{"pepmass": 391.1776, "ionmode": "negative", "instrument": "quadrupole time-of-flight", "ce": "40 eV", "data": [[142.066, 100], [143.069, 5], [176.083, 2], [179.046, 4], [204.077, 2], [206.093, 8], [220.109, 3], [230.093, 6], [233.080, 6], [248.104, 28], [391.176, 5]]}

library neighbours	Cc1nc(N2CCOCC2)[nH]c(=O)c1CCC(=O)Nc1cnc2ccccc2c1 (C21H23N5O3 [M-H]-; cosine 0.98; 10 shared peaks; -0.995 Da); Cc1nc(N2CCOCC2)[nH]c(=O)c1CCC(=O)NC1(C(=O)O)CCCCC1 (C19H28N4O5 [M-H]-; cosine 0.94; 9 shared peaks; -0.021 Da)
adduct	[M-H]-
formula	C22H24N4O3
fragments	248.104 C12H14N3O3-, 230.093 C12H12N3O2-, 206.093 C10H12N3O2-, 142.066 C10H8N-
rdbe	13
smiles	Cc1nc(N2CCOCC2)[nH]c(=O)c1CCC(=O)Nc1cccc2ccccc12
